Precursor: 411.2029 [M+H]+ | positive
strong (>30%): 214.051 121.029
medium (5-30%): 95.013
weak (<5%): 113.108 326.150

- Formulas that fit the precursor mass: C22H26N4O4 (+0.5 ppm), C25H25F3N2 (-3.3 ppm), C15H31FN6O2S2 (+5.4 ppm); 102 CHNOPSFCl formulas within 10 ppm
- Which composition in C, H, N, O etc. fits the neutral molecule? C22H26N4O4
- Elemental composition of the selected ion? C22H27N4O4+
- Functional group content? amide, tertiary amine, benzene ring, piperazine, furan
- Proposed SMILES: c1cc(C(=O)N2CCN(C(C)C(=O)NC3CC3)CC2)ccc1NC(=O)c1ccco1
- Instrument: Bruker timsTOF Pro 2
- Collision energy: 40 eV
- Collision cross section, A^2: 216.4
